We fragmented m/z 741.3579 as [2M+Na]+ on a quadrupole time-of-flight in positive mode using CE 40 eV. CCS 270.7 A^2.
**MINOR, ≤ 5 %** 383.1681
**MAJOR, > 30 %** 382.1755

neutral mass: 359.1845
formula: C19H25N3O4
